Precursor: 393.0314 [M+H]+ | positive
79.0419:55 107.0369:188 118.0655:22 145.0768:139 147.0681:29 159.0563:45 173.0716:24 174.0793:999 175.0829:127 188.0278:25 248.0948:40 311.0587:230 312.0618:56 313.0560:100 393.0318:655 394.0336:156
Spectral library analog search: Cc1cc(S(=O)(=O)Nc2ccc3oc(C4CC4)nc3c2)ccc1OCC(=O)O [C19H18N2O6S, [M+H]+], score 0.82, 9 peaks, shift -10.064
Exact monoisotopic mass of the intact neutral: 392.0234
Formula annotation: C17H13ClN2O5S
Which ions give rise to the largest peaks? 174.0793 C10H10N2O+, 145.0768 C9H9N2+
Any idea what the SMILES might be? O=C(O)c1ccc(S(=O)(=O)Nc2ccc3oc(C4CC4)nc3c2)cc1Cl
Instrument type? Bruker timsTOF Pro 2
Collision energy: stepped 20/40/60 eV
CCS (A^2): 180.9
